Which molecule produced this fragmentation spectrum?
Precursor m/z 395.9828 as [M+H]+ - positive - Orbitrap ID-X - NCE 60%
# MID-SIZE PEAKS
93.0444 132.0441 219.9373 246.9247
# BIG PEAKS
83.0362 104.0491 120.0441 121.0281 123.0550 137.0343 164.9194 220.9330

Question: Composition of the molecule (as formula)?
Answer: C14H10IN3O3
Question: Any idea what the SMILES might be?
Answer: N#Cc1ccccc1OCC(=O)NN=Cc1ccc(I)o1
